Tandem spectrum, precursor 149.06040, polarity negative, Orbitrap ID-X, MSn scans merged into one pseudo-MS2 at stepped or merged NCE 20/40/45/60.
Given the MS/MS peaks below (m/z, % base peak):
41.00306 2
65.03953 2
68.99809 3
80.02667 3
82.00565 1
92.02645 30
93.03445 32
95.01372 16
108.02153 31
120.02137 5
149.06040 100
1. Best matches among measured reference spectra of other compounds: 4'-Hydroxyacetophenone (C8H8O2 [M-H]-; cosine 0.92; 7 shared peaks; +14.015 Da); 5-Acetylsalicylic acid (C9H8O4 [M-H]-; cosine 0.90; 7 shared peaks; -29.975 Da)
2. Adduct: [M-H]-
3. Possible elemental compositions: C9H10O2 (-2.7 ppm), C4H11ClN4 (+3.0 ppm)
4. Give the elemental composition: C9H10O2
5. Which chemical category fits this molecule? Carbonyl compounds
6. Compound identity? 4'-Hydroxypropiophenone
7. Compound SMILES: CCC(=O)c1ccc(O)cc1
